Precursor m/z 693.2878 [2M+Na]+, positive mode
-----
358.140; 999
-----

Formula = C17H17N7O
Fragments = 358.140 C17H17N7NaO+
Rdbe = 13
Instrument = Bruker timsTOF Pro 2
Collision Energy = stepped 20/40/60 eV
Ccs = 245.0
